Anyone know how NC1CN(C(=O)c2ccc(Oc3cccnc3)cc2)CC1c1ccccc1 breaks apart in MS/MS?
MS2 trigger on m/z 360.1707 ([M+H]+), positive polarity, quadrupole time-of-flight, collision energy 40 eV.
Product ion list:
# Product m/z|abundance|ion
198.056|100|C12H8NO2+
142.065|9|C10H8N+
170.060|6|C11H8NO+
115.055|4|C9H7+
141.058|3|C10H7N+
